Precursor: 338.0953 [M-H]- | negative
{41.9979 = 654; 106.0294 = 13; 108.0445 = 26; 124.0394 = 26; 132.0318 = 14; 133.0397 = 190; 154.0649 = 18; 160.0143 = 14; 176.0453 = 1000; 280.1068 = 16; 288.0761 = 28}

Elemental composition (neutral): C18H17N3O2S
What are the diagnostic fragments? 41.9979 = cyanate
How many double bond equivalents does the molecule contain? 12
Structure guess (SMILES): Cc1ccc(-c2nc(NC(=O)c3ccc(=O)n(C)c3)sc2C)cc1
Instrument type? Orbitrap ID-X
CE: NCE 60
